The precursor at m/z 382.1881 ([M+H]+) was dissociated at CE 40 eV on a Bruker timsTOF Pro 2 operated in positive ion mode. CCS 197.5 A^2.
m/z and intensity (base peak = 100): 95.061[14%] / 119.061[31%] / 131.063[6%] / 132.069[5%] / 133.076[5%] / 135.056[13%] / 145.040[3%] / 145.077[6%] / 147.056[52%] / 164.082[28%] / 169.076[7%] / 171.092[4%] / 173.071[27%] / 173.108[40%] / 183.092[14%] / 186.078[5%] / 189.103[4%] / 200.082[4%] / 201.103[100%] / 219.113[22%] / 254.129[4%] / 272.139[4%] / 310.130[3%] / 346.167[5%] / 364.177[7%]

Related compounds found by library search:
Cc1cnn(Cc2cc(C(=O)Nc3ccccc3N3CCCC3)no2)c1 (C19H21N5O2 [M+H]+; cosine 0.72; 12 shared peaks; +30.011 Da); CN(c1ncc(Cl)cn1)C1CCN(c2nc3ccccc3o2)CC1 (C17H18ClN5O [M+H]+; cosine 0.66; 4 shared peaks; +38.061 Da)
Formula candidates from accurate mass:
C20H23N5O3 (+1.9 ppm), C15H32ClN5S2 (+5.4 ppm), C18H33Cl2NO3 (-7.7 ppm), C20H28FNO3S (+9.0 ppm); 59 CHNOPSFCl formulas within 10 ppm
Best-fit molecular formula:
C20H23N5O3
Product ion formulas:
201.103 C12H13N2O+, 173.108 C11H13N2+, 164.082 C8H10N3O+, 147.056 C8H7N2O+, 119.061 C7H7N2+
Structure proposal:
Cc1cnn(Cc2cc(C(=O)Nc3ccccc3N3CCC(O)CC3)no2)c1
